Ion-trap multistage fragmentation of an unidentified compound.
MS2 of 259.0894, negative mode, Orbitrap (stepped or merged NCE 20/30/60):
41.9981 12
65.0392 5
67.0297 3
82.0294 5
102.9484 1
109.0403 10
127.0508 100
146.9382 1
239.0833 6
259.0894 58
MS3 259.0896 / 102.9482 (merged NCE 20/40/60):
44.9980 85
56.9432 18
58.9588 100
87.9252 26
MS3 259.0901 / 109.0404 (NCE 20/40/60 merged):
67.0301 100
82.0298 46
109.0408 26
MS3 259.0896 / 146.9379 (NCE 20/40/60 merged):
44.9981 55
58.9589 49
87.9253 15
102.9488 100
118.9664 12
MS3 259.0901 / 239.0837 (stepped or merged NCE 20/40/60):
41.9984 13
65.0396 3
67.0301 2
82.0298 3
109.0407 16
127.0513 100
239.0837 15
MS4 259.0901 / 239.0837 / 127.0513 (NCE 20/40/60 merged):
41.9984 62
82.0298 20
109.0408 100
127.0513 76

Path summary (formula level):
C11H13F2N2O3-, minus C6H8F2O2 gives C5H5N2O-
C11H13F2N2O3-, minus FH gives C11H12FN2O3-, minus C6H5FO gives C5H7N2O2-
Ionization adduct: [M-H]-
Neutral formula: C11H14F2N2O3
Proposed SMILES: C1C(C(=O)NC2CCC(=O)NC2=O)CCC1(F)F
